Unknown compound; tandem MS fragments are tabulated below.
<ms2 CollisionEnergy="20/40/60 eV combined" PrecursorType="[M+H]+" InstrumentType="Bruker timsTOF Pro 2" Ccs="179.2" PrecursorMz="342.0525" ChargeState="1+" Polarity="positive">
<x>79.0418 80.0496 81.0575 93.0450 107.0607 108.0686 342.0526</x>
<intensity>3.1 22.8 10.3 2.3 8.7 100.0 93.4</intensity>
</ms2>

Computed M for [M+H]+: 342.0525 - 1.0073 = 341.0452
Formula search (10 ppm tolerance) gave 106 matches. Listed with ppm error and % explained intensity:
C17H12NO5P -0.3 ppm, 100%
C16H8FN3O5 +1.2 ppm, 100%
C17H12FN3S2 -1.3 ppm, 100%
C14H10F3N3O2S +1.9 ppm, 100%
Explained-intensity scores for C14H10F3N3O2S and C17H12NO5P are indistinguishable; the molecular formula is C14H10F3N3O2S (+1.9 ppm, RDBE 10).
Main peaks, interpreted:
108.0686 C6H8N2+, loss of C8H3F3NO2S
107.0607 C6H7N2+, loss of C8H4F3NO2S
80.0496 C5H6N+, loss of C9H5F3N2O2S
79.0418 C5H5N+, loss of C9H6F3N2O2S
Pretty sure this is Cc1cnccc1NS(=O)(=O)c1ccc(C#N)c(C(F)(F)F)c1 - formula checks out as C14H10F3N3O2S.
